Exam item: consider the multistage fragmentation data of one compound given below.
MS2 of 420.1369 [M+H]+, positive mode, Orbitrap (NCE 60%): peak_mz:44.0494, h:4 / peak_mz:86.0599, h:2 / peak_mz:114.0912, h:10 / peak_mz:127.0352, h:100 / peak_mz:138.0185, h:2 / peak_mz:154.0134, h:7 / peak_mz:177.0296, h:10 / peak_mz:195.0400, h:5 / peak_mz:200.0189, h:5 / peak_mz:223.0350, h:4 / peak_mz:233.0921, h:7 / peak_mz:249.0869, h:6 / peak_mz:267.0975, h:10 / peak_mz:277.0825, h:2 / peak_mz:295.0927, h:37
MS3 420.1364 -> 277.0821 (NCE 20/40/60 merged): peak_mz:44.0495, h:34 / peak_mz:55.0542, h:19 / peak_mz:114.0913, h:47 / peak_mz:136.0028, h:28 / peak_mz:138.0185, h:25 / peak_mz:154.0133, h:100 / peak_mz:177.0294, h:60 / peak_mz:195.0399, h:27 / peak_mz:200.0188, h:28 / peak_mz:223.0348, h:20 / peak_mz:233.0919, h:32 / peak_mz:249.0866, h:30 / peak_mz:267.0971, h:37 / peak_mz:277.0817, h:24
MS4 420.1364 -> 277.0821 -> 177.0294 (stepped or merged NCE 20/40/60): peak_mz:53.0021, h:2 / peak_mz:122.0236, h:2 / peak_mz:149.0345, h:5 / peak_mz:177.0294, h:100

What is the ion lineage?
C20H20F2N3O5+ -(C7H7F2N)-> C13H13N2O5+ -(C5H8O2)-> C8H5N2O3+
Q: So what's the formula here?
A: C20H19F2N3O5
Q: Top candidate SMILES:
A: CC1CCOC2Cn3cc(C(=O)NCc4ccc(F)cc4F)c(=O)c(O)c3C(=O)N12
Q: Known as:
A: Dolutegravir
